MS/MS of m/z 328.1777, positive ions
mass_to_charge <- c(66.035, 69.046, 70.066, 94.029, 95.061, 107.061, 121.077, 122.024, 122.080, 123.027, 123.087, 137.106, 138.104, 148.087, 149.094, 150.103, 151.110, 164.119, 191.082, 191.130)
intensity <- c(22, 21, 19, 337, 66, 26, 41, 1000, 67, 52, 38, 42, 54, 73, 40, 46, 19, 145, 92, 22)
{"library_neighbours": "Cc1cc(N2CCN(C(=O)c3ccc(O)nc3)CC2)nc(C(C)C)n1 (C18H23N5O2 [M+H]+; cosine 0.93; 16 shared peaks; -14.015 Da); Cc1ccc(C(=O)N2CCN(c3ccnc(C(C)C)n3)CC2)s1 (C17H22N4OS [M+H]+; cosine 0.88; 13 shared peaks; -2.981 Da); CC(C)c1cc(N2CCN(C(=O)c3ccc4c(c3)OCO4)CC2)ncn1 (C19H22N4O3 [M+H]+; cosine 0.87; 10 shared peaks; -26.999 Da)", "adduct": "[M+H]+", "neutral_mass": "327.1695", "formula": "C17H21N5O2", "fragments": "191.082 C10H11N2O2+; 164.119 C9H14N3+; 150.103 C8H12N3+; 148.087 C8H10N3+; 138.104 C7H12N3+; 122.024 C6H4NO2+; 95.061 C5H7N2+; 94.029 C5H4NO+", "smiles": "CC(C)c1nccc(N2CCN(C(=O)c3ccc(=O)[nH]c3)CC2)n1", "name": "5-{4-[2-(propan-2-yl)pyrimidin-4-yl]piperazine-1-carbonyl}-1,2-dihydropyridin-2-one", "instrument": "Bruker timsTOF Pro 2", "collision_energy": "60 eV", "ccs": "183.6"}
